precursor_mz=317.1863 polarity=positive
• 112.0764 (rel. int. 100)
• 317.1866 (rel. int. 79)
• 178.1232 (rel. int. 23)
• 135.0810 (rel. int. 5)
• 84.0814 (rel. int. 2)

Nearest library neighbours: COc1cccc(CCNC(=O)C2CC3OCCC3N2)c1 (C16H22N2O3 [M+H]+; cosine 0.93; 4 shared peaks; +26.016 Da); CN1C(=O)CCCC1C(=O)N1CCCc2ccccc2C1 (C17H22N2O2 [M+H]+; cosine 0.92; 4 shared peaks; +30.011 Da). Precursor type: [M+H]+. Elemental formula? C18H24N2O3. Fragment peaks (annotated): 178.1232 C11H16NO+; 135.0810 C9H11O+; 112.0764 C6H10NO+. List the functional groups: amide, lactam, methoxy, benzene ring. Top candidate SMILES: COc1ccc2c(c1)N(C(=O)C1CCCC(=O)N1C)CCCC2. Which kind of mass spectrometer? Bruker timsTOF Pro 2. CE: 20 eV. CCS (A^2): 175.6.
